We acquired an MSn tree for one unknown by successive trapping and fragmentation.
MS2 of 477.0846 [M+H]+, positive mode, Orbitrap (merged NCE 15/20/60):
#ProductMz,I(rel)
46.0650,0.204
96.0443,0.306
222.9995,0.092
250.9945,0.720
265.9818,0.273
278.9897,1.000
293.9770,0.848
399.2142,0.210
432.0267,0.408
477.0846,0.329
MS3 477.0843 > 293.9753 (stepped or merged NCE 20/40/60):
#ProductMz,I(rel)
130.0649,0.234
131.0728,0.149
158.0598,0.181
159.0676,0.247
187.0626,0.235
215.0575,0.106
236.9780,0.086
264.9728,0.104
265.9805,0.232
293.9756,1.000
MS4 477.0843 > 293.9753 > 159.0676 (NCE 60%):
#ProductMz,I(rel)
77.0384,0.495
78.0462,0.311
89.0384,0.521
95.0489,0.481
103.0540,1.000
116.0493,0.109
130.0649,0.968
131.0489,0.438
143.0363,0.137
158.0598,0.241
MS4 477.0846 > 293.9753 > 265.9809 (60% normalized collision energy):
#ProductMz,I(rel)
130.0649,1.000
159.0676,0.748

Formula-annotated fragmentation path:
C22H26BrN2O3S+ -(C10H17NS)-> C12H9BrNO3+ -(CO)-> C11H9BrNO2+
1. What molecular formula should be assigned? C22H25BrN2O3S
2. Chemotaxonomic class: Indoles and derivatives / Indolecarboxylic acids and derivatives
3. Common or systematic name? Arbidol
4. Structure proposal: CCOC(=O)c1c(CSc2ccccc2)n(C)c2cc(Br)c(O)c(CN(C)C)c12
